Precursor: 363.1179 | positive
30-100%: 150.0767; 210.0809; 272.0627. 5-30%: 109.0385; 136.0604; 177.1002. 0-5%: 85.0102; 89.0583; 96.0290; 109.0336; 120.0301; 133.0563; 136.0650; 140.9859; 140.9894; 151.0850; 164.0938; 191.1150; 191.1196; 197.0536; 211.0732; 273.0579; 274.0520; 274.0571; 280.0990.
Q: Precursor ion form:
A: [M+Na]+
Q: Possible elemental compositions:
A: C16H24N2O2S2 (+2.2 ppm), C15H20N2O7 (+4.8 ppm), C12H24N2O7S (-5.1 ppm), C13H22F2N2O4S (+5.4 ppm), C11H22FN4O5P (-7.4 ppm); 67 CHNOPSFCl formulas within 10 ppm
Q: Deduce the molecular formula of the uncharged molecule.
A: C16H24N2O2S2
Q: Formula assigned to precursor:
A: C16H24N2NaO2S2+
Q: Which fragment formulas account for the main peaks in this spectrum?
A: 272.0627 C9H17N2NaO2S2+; 210.0809 C8H15N2NaOS+; 150.0767 C6H11N2NaO+
Q: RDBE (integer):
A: 6
Q: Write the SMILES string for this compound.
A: CC1CN(C(=O)NCCS(=O)Cc2ccccc2)CC(C)S1
Q: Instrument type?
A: Bruker timsTOF Pro 2
Q: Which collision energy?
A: 40 eV
Q: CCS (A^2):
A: 185.5
